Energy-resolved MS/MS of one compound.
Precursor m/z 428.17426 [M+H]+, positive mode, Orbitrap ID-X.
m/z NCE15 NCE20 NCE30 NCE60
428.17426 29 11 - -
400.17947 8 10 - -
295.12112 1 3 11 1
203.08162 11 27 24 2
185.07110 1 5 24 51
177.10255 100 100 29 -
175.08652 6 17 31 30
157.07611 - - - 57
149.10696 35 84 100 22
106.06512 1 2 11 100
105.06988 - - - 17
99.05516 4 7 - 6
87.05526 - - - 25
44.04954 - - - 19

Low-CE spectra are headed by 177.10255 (C10H13N2O+); high-CE spectra are headed by 106.06512 (C7H8N+).
FORMULA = C23H26ClN3O3
SMILES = O=C1NCCN(C(=O)NCC2(c3cccc(Cl)c3)CCOCC2)C1c1ccccc1
